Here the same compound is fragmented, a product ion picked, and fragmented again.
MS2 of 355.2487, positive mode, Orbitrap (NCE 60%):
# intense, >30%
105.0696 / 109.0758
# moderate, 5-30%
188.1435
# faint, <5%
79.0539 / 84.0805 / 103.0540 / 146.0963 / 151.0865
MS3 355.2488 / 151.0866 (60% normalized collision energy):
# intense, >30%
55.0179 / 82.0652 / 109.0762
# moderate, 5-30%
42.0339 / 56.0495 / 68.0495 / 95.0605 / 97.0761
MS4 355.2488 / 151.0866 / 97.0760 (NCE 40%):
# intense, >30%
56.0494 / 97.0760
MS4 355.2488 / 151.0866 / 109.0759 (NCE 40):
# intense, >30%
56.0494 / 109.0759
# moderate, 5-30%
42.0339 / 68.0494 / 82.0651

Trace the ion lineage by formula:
C21H31N4O+, minus C13H20N2 gives C8H11N2O+, minus C3H2O gives C5H9N2+
C21H31N4O+, minus C13H20N2 gives C8H11N2O+, minus C2H2O gives C6H9N2+
Question: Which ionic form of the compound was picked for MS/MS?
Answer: [M+H]+
Question: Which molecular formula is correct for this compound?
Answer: C21H30N4O
Question: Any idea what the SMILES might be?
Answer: Cc1c(CCC(=O)NC2CCN(CCc3ccccc3)CC2)cnn1C
